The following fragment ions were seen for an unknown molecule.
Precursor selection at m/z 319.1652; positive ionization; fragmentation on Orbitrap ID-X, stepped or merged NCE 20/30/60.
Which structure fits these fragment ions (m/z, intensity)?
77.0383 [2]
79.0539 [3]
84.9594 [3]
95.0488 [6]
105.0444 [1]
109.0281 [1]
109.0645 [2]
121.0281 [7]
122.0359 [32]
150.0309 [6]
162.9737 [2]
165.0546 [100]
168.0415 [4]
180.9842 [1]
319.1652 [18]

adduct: [M+H]+
formula: C17H22N2O4
smiles: N1CC2(CCN(C(=O)c3cccc(OC)c3OC)CC2)CC1=O
